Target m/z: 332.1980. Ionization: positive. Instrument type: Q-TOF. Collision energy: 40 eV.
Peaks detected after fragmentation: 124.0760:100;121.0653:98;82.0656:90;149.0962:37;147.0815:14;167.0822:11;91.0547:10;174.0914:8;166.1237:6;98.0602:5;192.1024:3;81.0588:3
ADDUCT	[M+H]+
NEUTRAL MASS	331.1896
FRAGMENTS	124.0760 C7H10NO+, 121.0653 C8H9O+, 82.0656 C5H8N+
FORMULA	C18H25N3O3
GROUPS	methoxy; urea; benzene ring
SMILES	c1c(CCCNC(=O)NC(C)c2c(C)noc2C)cccc1OC
